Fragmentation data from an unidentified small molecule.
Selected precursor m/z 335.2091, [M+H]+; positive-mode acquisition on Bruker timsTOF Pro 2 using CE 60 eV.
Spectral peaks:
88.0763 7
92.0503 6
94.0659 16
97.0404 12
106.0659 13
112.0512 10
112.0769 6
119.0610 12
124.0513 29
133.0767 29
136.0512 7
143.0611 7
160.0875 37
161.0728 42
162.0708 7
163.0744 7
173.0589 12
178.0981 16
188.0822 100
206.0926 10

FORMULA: C17H26N4O3
SMILES: C(=O)(C1CN(c2nccnc2OC(C)C)CC1C)N1CCOCC1
